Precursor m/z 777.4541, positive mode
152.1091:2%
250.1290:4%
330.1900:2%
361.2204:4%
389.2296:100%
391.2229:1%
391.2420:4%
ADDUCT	[2M+H]+
NEUTRAL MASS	388.2223
FORMULA	C19H28N6O3
SMILES	COCCn1nnc2c1CC(c1nc(C3(NC(C)=O)CCCCC3)no1)CC2
INSTRUMENT	Bruker timsTOF Pro 2
COLLISION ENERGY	40 eV
CCS	276.9
